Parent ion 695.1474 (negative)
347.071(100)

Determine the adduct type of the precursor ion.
[2M-H]-
What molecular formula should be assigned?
C16H16N2O5S
MS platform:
Bruker timsTOF Pro 2
CE:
20 eV
CCS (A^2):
259.3
